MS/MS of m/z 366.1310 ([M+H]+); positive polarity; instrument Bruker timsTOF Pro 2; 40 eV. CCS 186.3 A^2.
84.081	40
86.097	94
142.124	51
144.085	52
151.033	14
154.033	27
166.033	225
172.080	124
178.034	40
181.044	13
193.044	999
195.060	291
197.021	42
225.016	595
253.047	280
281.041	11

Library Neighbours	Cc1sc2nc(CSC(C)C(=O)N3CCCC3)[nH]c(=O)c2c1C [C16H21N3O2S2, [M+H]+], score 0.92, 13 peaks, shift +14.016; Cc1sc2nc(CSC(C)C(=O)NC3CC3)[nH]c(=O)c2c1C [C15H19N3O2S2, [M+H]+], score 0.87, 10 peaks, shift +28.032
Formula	C17H23N3O2S2
Diagnostic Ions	84.081 = tetrahydropyridinium (piperidine type)
Smiles	Cc1sc2nc(CSC(C)C(=O)N3CCCCC3)[nH]c(=O)c2c1C
